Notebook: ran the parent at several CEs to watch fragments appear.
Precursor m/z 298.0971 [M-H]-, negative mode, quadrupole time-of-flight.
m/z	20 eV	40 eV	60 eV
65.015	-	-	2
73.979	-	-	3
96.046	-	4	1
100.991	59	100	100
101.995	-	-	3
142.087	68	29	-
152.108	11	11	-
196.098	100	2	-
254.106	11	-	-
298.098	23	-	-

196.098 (C10H14NO3-) dominates at low energy and 100.991 (C3H2ClN2-) at high energy.
fragments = 254.106 C12H17ClN3O-, 196.098 C10H14NO3-, 152.108 C9H14NO-, 142.087 C7H12NO2-, 100.991 C3H2ClN2-
formula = C13H18ClN3O3
smiles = CC1CCC(C(=O)O)CN1C(=O)CCn1cc(Cl)cn1
